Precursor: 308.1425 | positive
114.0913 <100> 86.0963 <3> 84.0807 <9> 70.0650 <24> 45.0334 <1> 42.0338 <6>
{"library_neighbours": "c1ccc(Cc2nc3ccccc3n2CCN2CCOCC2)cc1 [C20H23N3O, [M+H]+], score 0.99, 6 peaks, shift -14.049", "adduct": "[M+H]+", "formula": "C15H21N3O2S", "precursor_ion": "C15H22N3O2S+", "class": "Benzimidazoles", "smiles": "CCOc1ccc2nc(SCCN3CCOCC3)[nH]c2c1", "name": "Fabomotizole", "instrument": "Orbitrap ID-X", "collision_energy": "NCE 60%"}
